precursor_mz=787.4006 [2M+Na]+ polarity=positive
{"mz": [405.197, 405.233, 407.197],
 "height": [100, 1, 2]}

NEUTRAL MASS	382.2068
FORMULA	C20H28F2N2O3
INSTRUMENT	Bruker timsTOF Pro 2
COLLISION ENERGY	40 eV
CCS	259.8
